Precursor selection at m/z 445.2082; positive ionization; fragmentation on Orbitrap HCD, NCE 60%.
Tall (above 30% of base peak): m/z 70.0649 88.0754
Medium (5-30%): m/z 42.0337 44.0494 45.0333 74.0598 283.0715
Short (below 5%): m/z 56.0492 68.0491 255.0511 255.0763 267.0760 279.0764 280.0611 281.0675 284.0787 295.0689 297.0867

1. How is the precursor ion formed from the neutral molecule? [M+H]+
2. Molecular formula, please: C22H28N4O6
3. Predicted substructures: ketone; phenol; alcohol; secondary amine; aniline nitrogen; benzene ring
4. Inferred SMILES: O=C1c2c(O)ccc(O)c2C(=O)c2c(NCCNCCO)ccc(NCCNCCO)c21
5. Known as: mitoxantrone
